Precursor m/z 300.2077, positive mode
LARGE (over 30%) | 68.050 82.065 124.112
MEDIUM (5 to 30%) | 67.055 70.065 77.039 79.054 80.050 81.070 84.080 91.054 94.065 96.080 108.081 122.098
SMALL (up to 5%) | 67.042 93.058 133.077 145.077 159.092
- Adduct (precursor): [M+H]+
- Neutral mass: 299.1998
- Formula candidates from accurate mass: C15H26FN3O2 (-1.6 ppm), C18H25N3O (+2.2 ppm), C8H26FN9S (-3.9 ppm), C17H30ClNO (-3.9 ppm), C13H25F4N3 (+6.6 ppm); 11 CHNOPSFCl formulas within 10 ppm
- Candidate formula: C18H25N3O
- Which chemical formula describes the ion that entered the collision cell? C18H26N3O+
- Write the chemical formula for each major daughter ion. 124.112 C8H14N+; 108.081 C7H10N+; 94.065 C6H8N+; 82.065 C5H8N+; 81.070 C6H9+; 80.050 C5H6N+; 79.054 C6H7+; 68.050 C4H6N+
- Substructure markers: 84.080 = tetrahydropyridinium (piperidine type); 77.039 = phenyl
- SMILES: N1(C2CC2)C2CCC1CC(Nc1cccc(NC(C)=O)c1)C2
- Give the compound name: N-[3-({8-cyclopropyl-8-azabicyclo[3.2.1]octan-3-yl}amino)phenyl]acetamide
- Instrument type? Bruker timsTOF Pro 2
- Which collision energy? 60 eV
- Collision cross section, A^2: 178.0
